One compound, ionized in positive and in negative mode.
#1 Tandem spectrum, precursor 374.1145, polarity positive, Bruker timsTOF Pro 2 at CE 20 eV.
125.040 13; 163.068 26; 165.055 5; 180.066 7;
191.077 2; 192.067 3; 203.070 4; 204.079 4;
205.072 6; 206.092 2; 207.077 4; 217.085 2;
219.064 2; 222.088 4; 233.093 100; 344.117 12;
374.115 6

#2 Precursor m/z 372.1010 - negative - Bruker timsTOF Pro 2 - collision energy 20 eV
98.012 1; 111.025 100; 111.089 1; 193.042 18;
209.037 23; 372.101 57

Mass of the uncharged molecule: 373.1072 from 374.1145 as [M+H]+, 373.1083 from 372.1010 as [M-H]-.
Q: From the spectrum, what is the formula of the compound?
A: C18H16FN3O5
Q: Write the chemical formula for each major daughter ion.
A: from the [M+H]+ precursor, 207.077 C10H11N2O3+; 125.040 C7H6FO+
Q: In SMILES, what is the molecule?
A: COc1ccc(-c2nonc2NC(=O)COc2ccc(F)cc2)cc1OC
